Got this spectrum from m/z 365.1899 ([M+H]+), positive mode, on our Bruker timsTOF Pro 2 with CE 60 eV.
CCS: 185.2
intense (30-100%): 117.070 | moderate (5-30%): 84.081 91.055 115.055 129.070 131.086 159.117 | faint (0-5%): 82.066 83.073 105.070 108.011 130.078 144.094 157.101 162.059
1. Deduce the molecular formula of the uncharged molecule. C19H28N2O3S
2. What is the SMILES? CC1(C)CCC(NC(=O)C2CCN(S(C)(=O)=O)CC2)c2ccccc21
